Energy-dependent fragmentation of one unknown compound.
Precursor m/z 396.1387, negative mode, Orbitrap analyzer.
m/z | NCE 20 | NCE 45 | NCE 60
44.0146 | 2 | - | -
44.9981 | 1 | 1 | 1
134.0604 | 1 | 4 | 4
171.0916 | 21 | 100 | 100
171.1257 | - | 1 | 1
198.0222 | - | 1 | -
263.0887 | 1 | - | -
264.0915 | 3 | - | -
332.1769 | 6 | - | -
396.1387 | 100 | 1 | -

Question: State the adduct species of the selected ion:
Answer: [M-H]-
Question: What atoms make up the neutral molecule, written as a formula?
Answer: C21H23N3O3S
Question: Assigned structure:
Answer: CC(=O)c1ccc(S(=O)(=O)NCCn2nc(C)c(-c3ccccc3)c2C)cc1
